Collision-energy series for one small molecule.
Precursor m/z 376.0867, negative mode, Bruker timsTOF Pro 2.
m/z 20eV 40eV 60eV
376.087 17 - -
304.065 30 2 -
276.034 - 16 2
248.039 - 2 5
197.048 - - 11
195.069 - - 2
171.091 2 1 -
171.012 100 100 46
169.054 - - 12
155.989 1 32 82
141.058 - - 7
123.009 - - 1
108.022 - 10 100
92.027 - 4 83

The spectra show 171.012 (C7H7O3S-) as the strongest signal at low energy, with 108.022 (C6H4O2-) taking its place at high energy.
{"adduct": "[M-H]-", "fragments": "304.065 C15H14NO4S-; 171.012 C7H7O3S-; 155.989 C6H4O3S-; 108.022 C6H4O2-; 92.027 C6H4O-", "formula": "C18H19NO6S", "smiles": "CC(Oc1ccc(S(C)(=O)=O)cc1)C(=O)Nc1ccc2c(c1)OCCO2", "name": "N-(2,3-dihydro-1,4-benzodioxin-6-yl)-2-(4-methanesulfonylphenoxy)propanamide"}
